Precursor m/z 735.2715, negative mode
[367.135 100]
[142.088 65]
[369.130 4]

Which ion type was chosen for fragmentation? [2M-H]-
What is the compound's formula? C17H24N2O5S
Major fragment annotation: 142.088 C7H12NO2-
Annotation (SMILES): CS(=O)(=O)CC(NC(=O)N1CCCC(CC(=O)O)C1)c1ccccc1
Instrument: Bruker timsTOF Pro 2
Collision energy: 20/40/60 eV combined
Collision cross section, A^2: 261.2
